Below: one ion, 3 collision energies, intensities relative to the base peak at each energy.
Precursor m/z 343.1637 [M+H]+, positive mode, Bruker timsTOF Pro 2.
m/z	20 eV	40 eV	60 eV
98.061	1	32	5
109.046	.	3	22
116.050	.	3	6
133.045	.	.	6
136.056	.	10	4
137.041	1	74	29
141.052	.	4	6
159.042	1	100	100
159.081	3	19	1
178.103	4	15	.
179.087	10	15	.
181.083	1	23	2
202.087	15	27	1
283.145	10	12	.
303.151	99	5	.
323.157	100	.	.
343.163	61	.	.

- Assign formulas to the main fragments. 323.157 C17H21F2N2O2+, 303.151 C17H20FN2O2+, 283.145 C17H19N2O2+, 178.103 C11H13FN+, 98.061 C5H8NO+
- what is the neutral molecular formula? C17H21F3N2O2
- Which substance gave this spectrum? N-{2-methyl-2-[3-(trifluoromethyl)phenyl]propyl}-6-oxopiperidine-3-carboxamide
- Suggested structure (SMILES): CC(C)(CNC(=O)C1CCC(=O)NC1)c1cccc(C(F)(F)F)c1
